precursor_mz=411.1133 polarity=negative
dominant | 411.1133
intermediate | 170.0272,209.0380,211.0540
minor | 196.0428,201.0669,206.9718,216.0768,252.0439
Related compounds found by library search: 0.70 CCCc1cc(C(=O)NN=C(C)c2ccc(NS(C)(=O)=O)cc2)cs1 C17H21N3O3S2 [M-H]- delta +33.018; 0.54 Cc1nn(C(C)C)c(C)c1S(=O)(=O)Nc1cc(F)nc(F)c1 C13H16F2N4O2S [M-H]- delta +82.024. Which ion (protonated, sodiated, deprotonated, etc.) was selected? [M-H]-. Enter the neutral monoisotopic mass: 412.1205. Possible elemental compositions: C20H20N4O4S (+0.1 ppm), C11H24Cl2F2N6O4 (+0.4 ppm), C13H14F6N8O (+2.7 ppm), C11H26ClFN4O7S (+2.7 ppm); 102 CHNOPSFCl formulas within 5 ppm. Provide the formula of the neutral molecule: C20H20N4O4S. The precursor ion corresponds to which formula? C20H19N4O4S-. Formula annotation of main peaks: 252.0439 C10H10N3O3S-, 211.0540 C9H11N2O2S-, 209.0380 C9H9N2O2S-. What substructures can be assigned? amide; aniline nitrogen; sulfonamide; benzene ring. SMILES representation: N(N=C(C)c1ccc(NS(C)(=O)=O)cc1)C(=O)c1c(-c2ccccc2)noc1C. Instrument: Orbitrap ID-X. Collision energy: NCE 20%.
